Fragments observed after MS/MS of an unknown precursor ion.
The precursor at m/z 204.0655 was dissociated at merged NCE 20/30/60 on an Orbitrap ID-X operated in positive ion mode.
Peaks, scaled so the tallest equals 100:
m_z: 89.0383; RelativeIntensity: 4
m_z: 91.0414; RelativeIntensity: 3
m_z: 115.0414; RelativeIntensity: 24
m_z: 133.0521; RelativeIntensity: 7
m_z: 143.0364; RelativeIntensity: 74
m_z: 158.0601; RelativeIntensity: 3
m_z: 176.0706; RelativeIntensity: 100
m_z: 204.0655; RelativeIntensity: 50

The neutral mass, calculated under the [M+H]+ assumption, is 204.0655 - 1.0073 = 203.0582 Da.
The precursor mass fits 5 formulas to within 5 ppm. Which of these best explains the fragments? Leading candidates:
C11H9NO3 -0.1 ppm, 100%
C9H11F2NS +1.0 ppm, 3%
C6H10ClN5O +4.1 ppm, 2%
C5H10N5O2P +5.0 ppm, 38%
C11H9NO3 accounts for m/z 158.0601 as C10H8NO+, something the runner-up C5H10N5O2P cannot do.
Note: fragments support C11H9NO3 best. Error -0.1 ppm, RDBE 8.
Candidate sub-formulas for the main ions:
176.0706 C10H10NO2+, loss of carbon monoxide (CO)
143.0364 C9H5NO+, loss of C2H5O2
115.0414 C8H5N+, loss of C3H5O3
Fragmentation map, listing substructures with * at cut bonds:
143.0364 *Oc1nc(*)cc2ccccc12
Conclusion: 1-methoxyisoquinoline-3-carboxylic acid, C11H9NO3, COc1nc(C(=O)O)cc2ccccc12.
